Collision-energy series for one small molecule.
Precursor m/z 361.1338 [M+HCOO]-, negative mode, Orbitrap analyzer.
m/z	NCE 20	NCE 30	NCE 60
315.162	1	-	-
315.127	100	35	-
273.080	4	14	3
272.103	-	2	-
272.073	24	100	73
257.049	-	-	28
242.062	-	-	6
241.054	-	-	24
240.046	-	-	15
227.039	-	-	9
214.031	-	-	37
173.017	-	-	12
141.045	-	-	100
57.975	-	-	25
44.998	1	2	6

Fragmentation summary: 315.127 C16H19N4OS-, 273.080 C13H13N4OS-, 257.049 C12H9N4OS-, 241.054 C12H9N4S-
Which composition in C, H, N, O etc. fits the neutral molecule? C16H20N4OS
Molecular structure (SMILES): n1nc(SC(C)C)n(CCOC)c1-c1c[nH]c2ccccc12
